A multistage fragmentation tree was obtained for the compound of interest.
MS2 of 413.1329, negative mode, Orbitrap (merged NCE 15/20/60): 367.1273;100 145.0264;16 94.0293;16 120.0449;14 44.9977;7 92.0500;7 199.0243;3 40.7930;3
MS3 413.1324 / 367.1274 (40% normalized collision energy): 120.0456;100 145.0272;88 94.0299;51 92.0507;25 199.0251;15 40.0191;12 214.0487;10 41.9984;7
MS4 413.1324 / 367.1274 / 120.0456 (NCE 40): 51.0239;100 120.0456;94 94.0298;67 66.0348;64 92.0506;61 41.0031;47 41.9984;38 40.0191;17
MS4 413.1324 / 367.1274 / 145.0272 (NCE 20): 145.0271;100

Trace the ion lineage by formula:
C19H20F3N2O5-, minus CH2O2 gives C18H18F3N2O3-, minus C11H12F3NO2 gives C7H6NO-
C19H20F3N2O5-, minus CH2O2 gives C18H18F3N2O3-, minus C11H14N2O3 gives C7H4F3-
1. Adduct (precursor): [M+HCOO]-
2. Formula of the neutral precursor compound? C18H19F3N2O3
3. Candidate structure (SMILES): FC(F)(F)c1cccc(C(C)NC(=O)c2ccc(=O)n(CCOC)c2)c1
